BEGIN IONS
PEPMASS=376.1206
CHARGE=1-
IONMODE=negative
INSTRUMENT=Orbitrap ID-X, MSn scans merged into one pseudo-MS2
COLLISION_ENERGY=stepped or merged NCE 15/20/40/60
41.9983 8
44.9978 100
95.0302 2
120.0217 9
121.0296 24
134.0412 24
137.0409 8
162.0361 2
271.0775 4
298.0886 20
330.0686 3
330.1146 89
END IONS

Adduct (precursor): [M+HCOO]-. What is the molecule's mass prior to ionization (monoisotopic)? 331.1220. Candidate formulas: C12H26ClNO5S (+1.1 ppm), C18H18FNO4 (+1.2 ppm), C15H23Cl2N3O (+1.7 ppm), C21H17NO3 (+4.7 ppm); 28 CHNOPSFCl formulas within 5 ppm. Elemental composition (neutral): C18H18FNO4. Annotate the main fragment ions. 330.1146 C18H17FNO4-; 298.0886 C17H13FNO3-; 134.0412 C8H5FN-; 121.0296 C7H5O2-; 44.9978 CHO2-. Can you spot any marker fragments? 41.9983 = cyanate. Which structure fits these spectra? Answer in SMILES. COC(=O)c1ccc(C(=O)NCC(OC)c2cccc(F)c2)cc1.
